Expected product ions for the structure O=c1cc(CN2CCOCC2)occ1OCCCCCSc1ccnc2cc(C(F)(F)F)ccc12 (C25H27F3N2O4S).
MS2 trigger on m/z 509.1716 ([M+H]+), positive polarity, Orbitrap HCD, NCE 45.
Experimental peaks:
<pre>
212.092=100,
69.070=77,
298.088=36,
230.025=25,
280.155=23,
86.060=19,
184.097=17,
242.025=15,
100.075=7,
124.076=6,
125.023=6,
126.091=5,
88.075=5,
127.039=5,
156.102=5,
194.081=5,
98.060=4,
211.084=4,
166.086=4,
114.055=3
</pre>
